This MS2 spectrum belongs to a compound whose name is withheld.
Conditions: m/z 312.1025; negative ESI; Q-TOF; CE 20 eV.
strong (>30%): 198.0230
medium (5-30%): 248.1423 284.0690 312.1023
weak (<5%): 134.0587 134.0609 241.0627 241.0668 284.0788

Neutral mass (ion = [M-H]-): 312.1025 + 1.0073 = 313.1098 Da.
Accurate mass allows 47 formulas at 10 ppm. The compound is C13H19N3O4S (+0.5 ppm, 6 rings plus double bonds).
Which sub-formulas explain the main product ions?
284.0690 C11H14N3O4S-, loss of ethylene (C2H4)
241.0668 C10H13N2O3S-, loss of C3H5NO
198.0230 C8H8NO3S-, loss of C5H10N2O
Bond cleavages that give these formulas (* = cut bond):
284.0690 *N(CC(=O)NC)S(=O)(=O)c1ccc(C)c(C(N)=O)c1
241.0668 *N(CC)S(=O)(=O)c1ccc(C)c(C(N)=O)c1
198.0230 *S(=O)(=O)c1ccc(C)c(C(N)=O)c1
Output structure CCN(CC(=O)NC)S(=O)(=O)c1ccc(C)c(C(N)=O)c1, formula C13H19N3O4S.
Exact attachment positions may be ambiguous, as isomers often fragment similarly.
